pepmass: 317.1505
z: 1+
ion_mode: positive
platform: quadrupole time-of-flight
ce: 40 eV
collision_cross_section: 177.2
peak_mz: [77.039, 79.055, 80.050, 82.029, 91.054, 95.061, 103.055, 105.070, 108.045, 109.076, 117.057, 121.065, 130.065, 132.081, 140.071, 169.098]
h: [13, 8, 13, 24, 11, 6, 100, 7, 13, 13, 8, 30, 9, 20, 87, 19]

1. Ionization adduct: [M+H]+
2. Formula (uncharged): C17H20N2O4
3. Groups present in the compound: amide, alcohol, methoxy, benzene ring
4. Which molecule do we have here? (2S)-2-hydroxy-1-{3-[5-(methoxymethyl)-1,2-oxazol-3-yl]azetidin-1-yl}-3-phenylpropan-1-one
5. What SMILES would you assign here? COCc1cc(C2CN(C(=O)C(O)Cc3ccccc3)C2)no1
